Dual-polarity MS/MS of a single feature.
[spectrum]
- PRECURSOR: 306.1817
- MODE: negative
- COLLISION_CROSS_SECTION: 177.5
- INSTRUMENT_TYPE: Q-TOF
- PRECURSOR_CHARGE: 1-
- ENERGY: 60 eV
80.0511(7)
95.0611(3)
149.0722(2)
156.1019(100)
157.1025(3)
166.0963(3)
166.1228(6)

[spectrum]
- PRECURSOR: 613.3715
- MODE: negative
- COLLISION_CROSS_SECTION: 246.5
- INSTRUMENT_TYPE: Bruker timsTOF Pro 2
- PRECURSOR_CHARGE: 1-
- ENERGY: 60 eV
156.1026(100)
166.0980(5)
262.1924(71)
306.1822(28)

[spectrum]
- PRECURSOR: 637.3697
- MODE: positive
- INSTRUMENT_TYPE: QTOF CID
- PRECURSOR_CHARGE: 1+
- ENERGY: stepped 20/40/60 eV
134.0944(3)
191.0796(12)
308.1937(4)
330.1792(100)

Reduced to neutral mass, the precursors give 307.1890 from 306.1817 as [M-H]-; 307.1894 from 613.3715 as [2M-H]-; 307.1902 from 637.3697 as [2M+Na]+.
1. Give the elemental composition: C16H25N3O3
2. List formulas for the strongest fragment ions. from the [2M-H]- precursor, 306.1822 C16H24N3O3-, 262.1924 C15H24N3O-, 166.0980 C8H12N3O-, 156.1026 C8H14NO2-
3. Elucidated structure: Cc1nn(C)cc1CCC(=O)NC1(C(=O)O)CCC(C)CC1
